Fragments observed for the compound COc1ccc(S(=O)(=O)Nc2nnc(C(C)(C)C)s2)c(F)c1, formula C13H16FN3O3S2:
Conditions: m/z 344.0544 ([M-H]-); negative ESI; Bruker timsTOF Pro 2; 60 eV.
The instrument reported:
S [>30%] at m/z 150.023 / 213.985.
M [5-30%] at m/z 105.034 [C7H5O-] / 110.017 / 125.041 [C7H6FO-] / 126.013 / 229.008.
W [<5%] at m/z 87.973 / 119.025 / 185.990.
Collision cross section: 179.5
